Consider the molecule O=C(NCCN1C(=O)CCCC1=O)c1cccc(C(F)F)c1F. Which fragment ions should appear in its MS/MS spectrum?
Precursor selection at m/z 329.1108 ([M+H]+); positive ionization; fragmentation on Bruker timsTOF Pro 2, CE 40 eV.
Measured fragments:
- large, over 30%: 173.022 [C8H4F3O+] 140.071
- medium, 5 to 30%: 216.064 [C10H9F3NO+] 145.027 [C7H4F3+] 139.087
- small, up to 5%: 112.076 [C6H10NO+]
Ion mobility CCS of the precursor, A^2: 172.4
